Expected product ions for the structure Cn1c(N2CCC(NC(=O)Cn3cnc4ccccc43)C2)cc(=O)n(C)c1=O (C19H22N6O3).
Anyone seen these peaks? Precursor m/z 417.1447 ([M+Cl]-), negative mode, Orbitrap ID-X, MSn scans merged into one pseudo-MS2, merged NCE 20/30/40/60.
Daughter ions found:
Large [>30%]: 223.1200, 381.1681. Medium [5-30%]: 41.9983, 61.9878, 117.0456, 131.0613, 154.0621, 174.0668.
